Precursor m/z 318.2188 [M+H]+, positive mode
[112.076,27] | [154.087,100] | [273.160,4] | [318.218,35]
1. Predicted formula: C18H27N3O2
2. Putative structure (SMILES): O=C(CC(C)N1CCCC1=O)Nc1ccc(CCN(C)C)cc1
3. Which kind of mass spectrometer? Bruker timsTOF Pro 2
4. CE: 20 eV
5. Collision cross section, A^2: 171.8
